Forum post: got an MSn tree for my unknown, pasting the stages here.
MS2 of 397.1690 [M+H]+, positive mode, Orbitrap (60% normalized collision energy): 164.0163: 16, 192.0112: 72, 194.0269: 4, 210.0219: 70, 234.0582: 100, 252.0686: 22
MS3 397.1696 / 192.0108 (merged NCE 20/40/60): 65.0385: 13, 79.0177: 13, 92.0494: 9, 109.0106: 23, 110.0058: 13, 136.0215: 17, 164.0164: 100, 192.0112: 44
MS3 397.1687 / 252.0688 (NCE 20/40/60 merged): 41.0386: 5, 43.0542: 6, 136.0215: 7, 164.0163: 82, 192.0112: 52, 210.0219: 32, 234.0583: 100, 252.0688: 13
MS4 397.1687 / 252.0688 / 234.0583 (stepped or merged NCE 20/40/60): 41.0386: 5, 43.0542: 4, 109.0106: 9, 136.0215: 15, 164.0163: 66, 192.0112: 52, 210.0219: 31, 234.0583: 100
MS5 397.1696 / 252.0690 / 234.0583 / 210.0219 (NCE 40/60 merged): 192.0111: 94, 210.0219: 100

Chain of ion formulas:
C21H25N4O2S+, minus C12H19N3 gives C9H6NO2S+
1. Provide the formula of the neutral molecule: C21H24N4O2S
2. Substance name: 2-METHYL-5-PROPYL-3-[4-(PYRIDIN-2-YL)PIPERAZINE-1-CARBONYL]-4H,5H-THIENO[3,2-C]PYRIDIN-4-ONE
3. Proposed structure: CCCn1ccc2sc(C)c(C(=O)N3CCN(c4ccccn4)CC3)c2c1=O
